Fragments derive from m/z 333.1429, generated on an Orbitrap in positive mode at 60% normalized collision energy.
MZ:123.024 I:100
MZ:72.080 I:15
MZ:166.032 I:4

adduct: [M+H]+
formula: C18H21FN2OS
precursor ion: C18H22FN2OS+
fragments: 166.032 C8H8NOS+, 123.024 C7H4FO+, 72.080 C4H10N+
rdbe: 9
smiles: Cc1sc(NC(=O)c2ccccc2F)c(CN2CCCC2)c1C
